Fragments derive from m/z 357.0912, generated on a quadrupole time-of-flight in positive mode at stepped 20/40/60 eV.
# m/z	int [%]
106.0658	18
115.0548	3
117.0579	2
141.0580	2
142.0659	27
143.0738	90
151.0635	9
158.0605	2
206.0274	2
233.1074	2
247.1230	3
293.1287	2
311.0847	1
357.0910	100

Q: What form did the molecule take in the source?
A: [M+H]+
Q: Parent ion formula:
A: C18H17N2O4S+
Q: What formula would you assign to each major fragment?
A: 151.0635 C8H9NO2+; 143.0738 C10H9N+; 142.0659 C10H8N+; 106.0658 C7H8N+
Q: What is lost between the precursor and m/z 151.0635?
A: C10H8NO2S
Q: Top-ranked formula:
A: C18H16N2O4S
Q: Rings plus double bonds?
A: 12
Q: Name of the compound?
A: 2-[4-(6-methylquinoline-5-sulfonamido)phenyl]acetic acid
Q: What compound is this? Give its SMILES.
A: Cc1ccc2ncccc2c1S(=O)(=O)Nc1ccc(CC(=O)O)cc1
